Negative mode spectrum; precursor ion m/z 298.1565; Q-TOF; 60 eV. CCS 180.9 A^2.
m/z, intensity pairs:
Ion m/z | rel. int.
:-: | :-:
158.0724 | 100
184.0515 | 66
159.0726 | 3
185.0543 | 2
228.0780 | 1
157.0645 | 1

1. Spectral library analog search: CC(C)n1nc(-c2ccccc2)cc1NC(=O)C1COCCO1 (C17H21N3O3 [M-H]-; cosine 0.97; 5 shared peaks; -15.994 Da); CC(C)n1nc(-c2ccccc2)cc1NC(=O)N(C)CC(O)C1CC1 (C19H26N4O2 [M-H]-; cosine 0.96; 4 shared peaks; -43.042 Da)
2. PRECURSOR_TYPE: [M-H]-
3. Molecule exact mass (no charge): 299.1634
4. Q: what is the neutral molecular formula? C17H21N3O2
5. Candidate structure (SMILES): CC(C)n1nc(-c2ccccc2)cc1NC(=O)C1CCCO1
